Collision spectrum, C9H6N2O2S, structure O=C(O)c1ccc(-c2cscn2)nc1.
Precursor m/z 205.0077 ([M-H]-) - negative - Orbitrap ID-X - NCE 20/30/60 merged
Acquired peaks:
          Peak m/z Relative intensity         Annotation
--------------------------------------------------------
           56.9799                  5
           83.9908                  7            C3H2NS-
          134.0067                  5
          161.0176                100           C8H5N2S-
          205.0075                 10         C9H5N2O2S-
